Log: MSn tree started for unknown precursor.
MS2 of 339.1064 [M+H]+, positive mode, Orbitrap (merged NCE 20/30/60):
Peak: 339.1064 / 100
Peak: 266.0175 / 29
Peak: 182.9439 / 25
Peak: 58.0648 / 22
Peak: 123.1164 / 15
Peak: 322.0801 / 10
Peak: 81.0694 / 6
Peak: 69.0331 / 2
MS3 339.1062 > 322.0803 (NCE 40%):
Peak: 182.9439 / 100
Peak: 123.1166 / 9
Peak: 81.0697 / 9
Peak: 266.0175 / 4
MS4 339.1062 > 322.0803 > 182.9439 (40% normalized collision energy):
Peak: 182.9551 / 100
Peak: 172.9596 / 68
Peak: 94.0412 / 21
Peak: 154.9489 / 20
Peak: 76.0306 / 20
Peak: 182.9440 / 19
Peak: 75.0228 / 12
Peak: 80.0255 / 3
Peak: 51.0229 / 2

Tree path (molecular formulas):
C16H24BrN2O+ -(H3N)-> C16H21BrNO+ -(C9H17N)-> C7H4BrO+
1. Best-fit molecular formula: C16H23BrN2O
2. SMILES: CC1(C)CC(NC(=O)c2cccc(Br)c2)CC(C)(C)N1
